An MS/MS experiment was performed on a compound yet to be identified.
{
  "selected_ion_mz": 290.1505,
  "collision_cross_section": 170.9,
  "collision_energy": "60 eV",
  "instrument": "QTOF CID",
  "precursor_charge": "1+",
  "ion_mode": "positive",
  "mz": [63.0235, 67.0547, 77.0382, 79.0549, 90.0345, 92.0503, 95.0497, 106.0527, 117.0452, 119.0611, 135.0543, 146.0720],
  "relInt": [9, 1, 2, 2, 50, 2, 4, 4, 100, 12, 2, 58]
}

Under [M+H]+, neutral M equals 290.1505 - 1.0073 = 289.1432 Da.
Mass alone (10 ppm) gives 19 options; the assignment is C15H19N3O3, error +2.0 ppm, RDBE 8.
Interpreting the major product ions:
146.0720 C8H8N3+, loss of C7H12O3
119.0611 C7H7N2+, loss of C8H13NO3
117.0452 C7H5N2+, loss of C8H15NO3
106.0527 C6H6N2+, loss of C9H14NO3
95.0497 C6H7O+, loss of C9H13N3O2
90.0345 C6H4N+, loss of C9H16N2O3
63.0235 C5H3+, loss of C10H17N3O3
Output: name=3-[(5-cyano-6-methylpyridin-2-yl)amino]-2-(oxan-4-yl)propanoic acid; formula=C15H19N3O3; smiles=Cc1nc(NCC(C(=O)O)C2CCOCC2)ccc1C#N
